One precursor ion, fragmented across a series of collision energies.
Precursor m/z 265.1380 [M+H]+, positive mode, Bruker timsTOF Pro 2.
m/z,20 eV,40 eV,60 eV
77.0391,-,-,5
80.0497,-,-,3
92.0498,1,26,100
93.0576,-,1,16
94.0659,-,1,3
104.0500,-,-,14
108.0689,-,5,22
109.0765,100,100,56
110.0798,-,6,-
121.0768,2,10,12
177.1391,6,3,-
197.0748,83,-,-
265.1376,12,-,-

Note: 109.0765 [C6H9N2+] is the top peak at low CE, replaced by 92.0498 [C6H6N+] once the energy is high.
Q: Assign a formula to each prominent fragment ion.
197.0748 C9H13N2OS+; 121.0768 C7H9N2+; 109.0765 C6H9N2+; 108.0689 C6H8N2+; 104.0500 C7H6N+; 93.0576 C6H7N+; 92.0498 C6H6N+
What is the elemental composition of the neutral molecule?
C14H20N2OS
Deduced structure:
C(SC)C(=O)Nc1cccc(NC2CCCC2)c1
Name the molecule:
N-[3-(cyclopentylamino)phenyl]-2-(methylsulfanyl)acetamide
